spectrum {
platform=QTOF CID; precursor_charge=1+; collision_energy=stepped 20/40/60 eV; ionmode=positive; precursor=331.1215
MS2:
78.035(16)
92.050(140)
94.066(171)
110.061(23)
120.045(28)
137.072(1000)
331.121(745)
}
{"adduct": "[M+H]+", "candidate_formulas": "C12H23FO7S (-1.9 ppm), C18H19ClN2O2 (+2.2 ppm), C15H23Cl2F3 (+4.0 ppm), C16H15FN4O3 (+4.3 ppm), C12H14N10S (+5.6 ppm); 65 CHNOPSFCl formulas within 10 ppm", "formula": "C18H19ClN2O2", "smiles": "Cc1ccc(C(=O)NC2(c3ccc(Cl)cc3)CCOCC2)cn1"}
